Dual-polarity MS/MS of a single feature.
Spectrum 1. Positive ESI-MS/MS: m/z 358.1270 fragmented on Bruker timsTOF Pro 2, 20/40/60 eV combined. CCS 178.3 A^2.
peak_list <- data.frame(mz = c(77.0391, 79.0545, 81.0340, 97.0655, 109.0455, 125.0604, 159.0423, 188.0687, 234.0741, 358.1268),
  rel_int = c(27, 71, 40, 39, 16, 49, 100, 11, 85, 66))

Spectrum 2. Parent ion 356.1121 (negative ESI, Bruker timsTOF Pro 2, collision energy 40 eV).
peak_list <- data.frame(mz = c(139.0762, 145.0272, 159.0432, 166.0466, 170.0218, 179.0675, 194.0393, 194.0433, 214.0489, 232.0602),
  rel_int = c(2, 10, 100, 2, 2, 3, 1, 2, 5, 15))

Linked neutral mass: 357.1197 from 358.1270 as [M+H]+; 357.1194 from 356.1121 as [M-H]-
Composition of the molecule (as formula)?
C17H18F3NO4
Determine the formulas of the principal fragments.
from the [M-H]- precursor, 232.0602 C10H9F3NO2-; 214.0489 C10H7F3NO-; 159.0432 C8H6F3-; 145.0272 C7H4F3-
Canonical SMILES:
O=C(O)CN(Cc1ccc(C(F)(F)F)cc1)C(=O)C1CC2CCC1O2
